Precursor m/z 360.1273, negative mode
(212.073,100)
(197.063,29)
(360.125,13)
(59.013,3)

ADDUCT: [M-H]-
NEUTRAL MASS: 361.1348
CANDIDATE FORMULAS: C19H23NO4S (-0.6 ppm), C11H27N3O6S2 (+1.2 ppm), C14H30Cl2NO3P (+1.5 ppm), C13H29Cl2N3O2S (-3.3 ppm), C10H23N3O11 (+3.6 ppm); 39 CHNOPSFCl formulas within 5 ppm
FORMULA: C19H23NO4S
RDBE: 9
SMILES: S(=O)(=O)(NC(CC(=O)O)c1ccccc1)c1cc(CC)ccc1CC
INSTRUMENT: Orbitrap ID-X
COLLISION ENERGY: NCE 20
